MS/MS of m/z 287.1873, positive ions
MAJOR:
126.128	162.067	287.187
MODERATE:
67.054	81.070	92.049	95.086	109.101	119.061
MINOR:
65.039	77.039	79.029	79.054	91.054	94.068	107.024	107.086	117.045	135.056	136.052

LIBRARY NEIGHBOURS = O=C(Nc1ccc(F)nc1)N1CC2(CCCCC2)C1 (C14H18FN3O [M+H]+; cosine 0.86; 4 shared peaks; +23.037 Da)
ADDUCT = [M+H]+
FORMULA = C16H22N4O
PRECURSOR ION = C16H23N4O+
GROUPS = urea
SMILES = O=C(Nc1ccc(C2CC2)nn1)N1CC2(CCCCC2)C1
NAME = N-(6-cyclopropylpyridazin-3-yl)-2-azaspiro[3.5]nonane-2-carboxamide
INSTRUMENT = Bruker timsTOF Pro 2
COLLISION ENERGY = 20/40/60 eV combined
CCS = 176.0
